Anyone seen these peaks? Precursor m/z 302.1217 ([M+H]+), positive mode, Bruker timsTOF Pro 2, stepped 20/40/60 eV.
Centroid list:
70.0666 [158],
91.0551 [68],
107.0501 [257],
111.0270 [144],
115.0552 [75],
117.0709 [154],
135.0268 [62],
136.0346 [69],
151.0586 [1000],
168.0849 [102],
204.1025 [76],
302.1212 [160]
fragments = 151.0586 C9H11S+; 107.0501 C7H7O+; 70.0666 C4H8N+
formula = C17H19NO2S
rdbe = 9
groups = amide; phenol; benzene ring; pyrrolidine; thiophene
smiles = Cc1ccc(C2CCCN2C(=O)Cc2cccc(O)c2)s1
